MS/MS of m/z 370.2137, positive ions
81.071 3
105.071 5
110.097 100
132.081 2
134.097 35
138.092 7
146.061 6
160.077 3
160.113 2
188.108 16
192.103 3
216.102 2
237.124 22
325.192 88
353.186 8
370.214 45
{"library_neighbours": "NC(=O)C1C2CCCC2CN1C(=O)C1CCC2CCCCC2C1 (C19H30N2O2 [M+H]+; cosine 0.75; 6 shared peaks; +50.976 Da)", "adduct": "[M+H]+", "candidate_formulas": "C13H29ClFN7O2 (+2.4 ppm), C21H27N3O3 (+3.2 ppm), C18H31N3O3S (-5.9 ppm); 44 CHNOPSFCl formulas within 10 ppm", "formula": "C21H27N3O3", "smiles": "Cc1cccc(N2CC(C(=O)N3CC4CCCC4C3C(N)=O)CC2=O)c1C", "instrument": "Bruker timsTOF Pro 2", "collision_energy": "20/40/60 eV combined", "ccs": "191.9"}
